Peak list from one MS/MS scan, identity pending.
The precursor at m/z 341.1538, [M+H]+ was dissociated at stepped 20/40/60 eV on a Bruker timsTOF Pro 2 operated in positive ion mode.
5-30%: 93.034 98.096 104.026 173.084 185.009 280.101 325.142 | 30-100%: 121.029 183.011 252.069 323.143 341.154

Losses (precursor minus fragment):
H2O (water) to 323.143
Formula:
C16H24N2O4S
Candidate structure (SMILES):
CC(C)(O)CN1CCN(C(=O)c2ccc(S(C)(=O)=O)cc2)CC1
